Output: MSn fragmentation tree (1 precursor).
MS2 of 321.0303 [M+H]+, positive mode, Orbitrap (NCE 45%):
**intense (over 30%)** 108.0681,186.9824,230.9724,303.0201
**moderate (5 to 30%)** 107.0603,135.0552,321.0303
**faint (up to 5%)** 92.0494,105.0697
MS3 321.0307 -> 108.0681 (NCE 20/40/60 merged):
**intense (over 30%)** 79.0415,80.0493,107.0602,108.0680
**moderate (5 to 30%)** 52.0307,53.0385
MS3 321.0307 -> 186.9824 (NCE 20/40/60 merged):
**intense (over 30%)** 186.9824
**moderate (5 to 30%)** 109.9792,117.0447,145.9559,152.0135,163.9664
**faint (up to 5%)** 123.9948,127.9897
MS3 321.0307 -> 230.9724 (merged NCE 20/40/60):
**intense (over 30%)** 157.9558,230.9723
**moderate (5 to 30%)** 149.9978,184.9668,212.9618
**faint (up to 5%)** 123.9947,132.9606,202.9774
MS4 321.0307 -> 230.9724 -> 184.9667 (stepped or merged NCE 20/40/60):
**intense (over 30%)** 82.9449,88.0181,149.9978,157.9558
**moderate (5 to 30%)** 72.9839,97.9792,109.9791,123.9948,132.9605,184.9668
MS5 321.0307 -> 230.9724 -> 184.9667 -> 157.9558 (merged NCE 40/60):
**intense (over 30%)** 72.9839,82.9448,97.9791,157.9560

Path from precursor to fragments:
C14H11Cl2N4O+ -(C8H3Cl2N2O)-> C6H8N2+
C14H11Cl2N4O+ -(C7H6N2O)-> C7H5Cl2N2+
formula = C14H10Cl2N4O
smiles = O=C(NCc1ccncc1)c1cn2cc(Cl)cc(Cl)c2n1
